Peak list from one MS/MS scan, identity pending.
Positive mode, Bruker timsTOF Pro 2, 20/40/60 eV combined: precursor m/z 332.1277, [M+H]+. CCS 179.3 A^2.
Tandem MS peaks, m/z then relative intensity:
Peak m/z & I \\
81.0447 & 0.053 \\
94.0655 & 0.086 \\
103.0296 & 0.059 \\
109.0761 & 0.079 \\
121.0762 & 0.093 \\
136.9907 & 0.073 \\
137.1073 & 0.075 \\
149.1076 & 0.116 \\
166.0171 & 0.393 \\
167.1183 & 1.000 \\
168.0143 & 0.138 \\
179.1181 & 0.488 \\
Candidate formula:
C16H18ClN5O
Identify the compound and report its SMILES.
CCn1cc(C2OCCC2CNc2ncc(C#N)cc2Cl)cn1
